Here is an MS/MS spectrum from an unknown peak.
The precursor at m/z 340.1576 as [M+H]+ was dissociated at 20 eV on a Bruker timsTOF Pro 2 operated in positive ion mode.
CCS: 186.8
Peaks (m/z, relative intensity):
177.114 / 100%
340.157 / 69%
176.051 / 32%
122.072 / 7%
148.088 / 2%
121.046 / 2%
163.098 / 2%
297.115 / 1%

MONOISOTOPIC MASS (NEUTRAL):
339.1495
Formula, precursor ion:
C18H19FN5O+
What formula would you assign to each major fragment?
176.051 C10H7FNO+
What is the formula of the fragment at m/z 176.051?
C10H7FNO+
Name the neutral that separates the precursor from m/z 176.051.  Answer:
C8H12N4
So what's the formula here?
C18H18FN5O
Number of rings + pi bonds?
12
Contained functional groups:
tertiary amine; aniline nitrogen; benzene ring; piperazine; pyrimidine; aryl fluoride
What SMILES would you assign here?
Fc1cccc(-c2cnc(CN3CCN(c4ncccn4)CC3)o2)c1
Substance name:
2-(4-{[5-(3-fluorophenyl)-1,3-oxazol-2-yl]methyl}piperazin-1-yl)pyrimidine
